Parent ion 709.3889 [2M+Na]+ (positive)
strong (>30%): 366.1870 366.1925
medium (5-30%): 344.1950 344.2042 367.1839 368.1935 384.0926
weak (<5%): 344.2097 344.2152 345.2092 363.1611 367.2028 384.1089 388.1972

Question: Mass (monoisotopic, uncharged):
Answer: 343.2008
Question: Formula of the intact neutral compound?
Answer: C18H25N5O2
Question: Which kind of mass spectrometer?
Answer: Bruker timsTOF Pro 2
Question: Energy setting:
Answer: 20 eV
Question: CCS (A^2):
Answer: 260.7
